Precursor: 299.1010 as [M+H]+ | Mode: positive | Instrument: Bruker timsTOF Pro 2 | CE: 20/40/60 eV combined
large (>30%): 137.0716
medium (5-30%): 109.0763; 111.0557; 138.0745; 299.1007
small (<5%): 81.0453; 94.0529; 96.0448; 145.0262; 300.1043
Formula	C14H13F3N2O2
Smiles	Cc1cnn(CCOc2ccc(C(F)(F)F)cc2)c(=O)c1
